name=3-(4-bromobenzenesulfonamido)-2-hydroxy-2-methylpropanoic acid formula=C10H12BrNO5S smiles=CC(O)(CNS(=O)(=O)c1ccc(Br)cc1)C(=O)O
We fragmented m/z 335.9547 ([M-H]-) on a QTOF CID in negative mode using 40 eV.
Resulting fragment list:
78.919|19.0
169.961|9.5
218.911|4.9
233.923|100.0
Collision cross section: 161.6
